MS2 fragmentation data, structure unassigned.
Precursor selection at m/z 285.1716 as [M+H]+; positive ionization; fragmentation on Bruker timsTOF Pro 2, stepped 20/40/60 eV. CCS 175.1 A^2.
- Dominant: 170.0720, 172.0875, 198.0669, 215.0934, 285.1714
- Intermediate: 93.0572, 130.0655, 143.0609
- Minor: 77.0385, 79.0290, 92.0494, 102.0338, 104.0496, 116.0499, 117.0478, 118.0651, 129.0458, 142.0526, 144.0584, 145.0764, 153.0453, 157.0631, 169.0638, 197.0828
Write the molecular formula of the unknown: C16H20N4O
Structure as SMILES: CC(C)C(C)NC(=O)c1cccc(Nc2ncccn2)c1
What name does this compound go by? N-(3-methylbutan-2-yl)-3-[(pyrimidin-2-yl)amino]benzamide
